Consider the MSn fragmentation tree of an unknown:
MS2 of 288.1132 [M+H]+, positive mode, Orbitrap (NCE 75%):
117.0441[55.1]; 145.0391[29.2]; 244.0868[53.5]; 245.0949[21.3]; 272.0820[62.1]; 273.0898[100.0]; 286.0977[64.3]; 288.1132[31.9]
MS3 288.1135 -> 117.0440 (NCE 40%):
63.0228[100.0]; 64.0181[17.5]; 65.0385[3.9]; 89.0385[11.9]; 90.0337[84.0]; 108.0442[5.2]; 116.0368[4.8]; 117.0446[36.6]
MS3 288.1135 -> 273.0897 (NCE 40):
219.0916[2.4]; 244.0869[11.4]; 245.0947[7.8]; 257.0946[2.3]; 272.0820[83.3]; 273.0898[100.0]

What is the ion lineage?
C18H14N3O+ -(C11H9NO)-> C7H5N2+
C18H14N3O+ -(CH3)-> C17H11N3O+
Question: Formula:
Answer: C18H13N3O
Question: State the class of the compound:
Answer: Indoles and derivatives
Question: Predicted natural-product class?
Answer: Alkaloids / Tryptophan alkaloids / Carboline alkaloids
Question: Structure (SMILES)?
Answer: O=c1c2cnccc2cc2n1CCc1c-2[nH]c2ccccc12
Question: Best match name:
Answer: Parvine
Question: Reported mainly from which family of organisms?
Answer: Rubiaceae
